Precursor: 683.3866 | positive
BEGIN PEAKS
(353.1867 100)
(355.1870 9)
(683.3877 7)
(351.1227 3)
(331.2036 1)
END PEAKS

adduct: [2M+Na]+
formula: C16H30N2O3S
instrument: Bruker timsTOF Pro 2
collision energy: 20 eV
ccs: 260.1
